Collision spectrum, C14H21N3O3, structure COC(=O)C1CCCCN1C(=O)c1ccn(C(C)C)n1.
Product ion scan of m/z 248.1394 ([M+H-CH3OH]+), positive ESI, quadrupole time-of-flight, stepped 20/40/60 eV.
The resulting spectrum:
248.137: 3, 220.145: 56 C12H18N3O+, 137.072: 100 C7H9N2O+, 95.025: 94 C4H3N2O+
Ion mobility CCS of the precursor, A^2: 153.9
